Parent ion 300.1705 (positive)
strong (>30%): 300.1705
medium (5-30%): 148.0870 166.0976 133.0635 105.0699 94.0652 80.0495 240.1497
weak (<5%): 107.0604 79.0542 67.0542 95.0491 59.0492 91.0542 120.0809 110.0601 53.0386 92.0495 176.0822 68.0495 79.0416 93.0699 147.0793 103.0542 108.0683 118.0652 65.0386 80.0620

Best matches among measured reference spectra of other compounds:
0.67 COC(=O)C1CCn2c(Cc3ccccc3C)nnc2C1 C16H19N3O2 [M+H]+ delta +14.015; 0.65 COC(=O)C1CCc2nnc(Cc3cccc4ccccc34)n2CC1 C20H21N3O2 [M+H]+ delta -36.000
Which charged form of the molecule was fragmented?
[M+H]+
Write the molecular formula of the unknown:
C17H21N3O2
Q: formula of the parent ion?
C17H22N3O2+
Fragment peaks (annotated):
240.1497 C15H18N3+; 166.0976 C8H12N3O+; 148.0870 C8H10N3+; 133.0635 C7H7N3+; 107.0604 C6H7N2+; 105.0699 C8H9+; 79.0542 C6H7+; 67.0542 C5H7+
Which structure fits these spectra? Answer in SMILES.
COC(=O)C1CCc2nnc(Cc3ccccc3C)n2CC1
Which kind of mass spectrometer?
Orbitrap ID-X, MSn scans merged into one pseudo-MS2
Collision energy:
merged NCE 20/40/45/60
